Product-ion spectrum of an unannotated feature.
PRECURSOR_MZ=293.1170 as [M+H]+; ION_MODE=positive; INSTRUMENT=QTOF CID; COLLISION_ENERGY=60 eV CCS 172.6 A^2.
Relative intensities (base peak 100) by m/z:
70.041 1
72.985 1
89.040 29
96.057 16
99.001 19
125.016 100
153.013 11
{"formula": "C14H17ClN4O", "smiles": "CCn1ncnc1C(C)NC(=O)c1cc(C)cc(Cl)c1", "name": "3-chloro-N-[1-(1-ethyl-1H-1,2,4-triazol-5-yl)ethyl]-5-methylbenzamide"}
